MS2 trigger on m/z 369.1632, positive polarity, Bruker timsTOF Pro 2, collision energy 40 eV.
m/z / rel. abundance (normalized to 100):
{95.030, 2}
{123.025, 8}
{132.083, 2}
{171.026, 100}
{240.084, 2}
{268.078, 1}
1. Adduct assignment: [M+H]+
2. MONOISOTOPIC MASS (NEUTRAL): 368.1548
3. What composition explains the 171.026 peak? C8H5F2O2+
4. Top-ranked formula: C18H22F2N2O4
5. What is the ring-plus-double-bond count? 8
6. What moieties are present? amide; methoxy; benzene ring; pyrrolidine
7. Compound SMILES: O(C)C1(C)CN(C(=O)C2CCCN2C(=O)c2ccccc2OC(F)F)C1
